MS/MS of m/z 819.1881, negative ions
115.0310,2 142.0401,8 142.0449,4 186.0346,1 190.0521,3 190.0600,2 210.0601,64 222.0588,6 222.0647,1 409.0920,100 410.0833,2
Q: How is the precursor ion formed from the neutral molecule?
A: [2M-H]-
Q: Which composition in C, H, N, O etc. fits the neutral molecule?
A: C16H16F2N6O3S
Q: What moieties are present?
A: methoxy, sulfonamide, benzene ring
Q: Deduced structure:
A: COc1ccc(S(=O)(=O)N2CC(Nc3ccc4nnc(C(F)F)n4n3)C2)cc1
Q: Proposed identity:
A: N-[3-(difluoromethyl)-[1,2,4]triazolo[4,3-b]pyridazin-6-yl]-1-(4-methoxybenzenesulfonyl)azetidin-3-amine
Q: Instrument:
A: Bruker timsTOF Pro 2
Q: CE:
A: 40 eV
Q: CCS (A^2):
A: 262.6
